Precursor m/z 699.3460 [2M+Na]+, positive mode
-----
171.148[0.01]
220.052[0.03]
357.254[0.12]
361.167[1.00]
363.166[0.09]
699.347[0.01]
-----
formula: C16H26N4O2S
precursor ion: C32H52N8NaO4S2+
smiles: CC(C)(C)c1nnc(CNC(=O)NC2CCOC(C3CC3)C2)s1
instrument: Bruker timsTOF Pro 2
collision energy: stepped 20/40/60 eV
ccs: 272.1
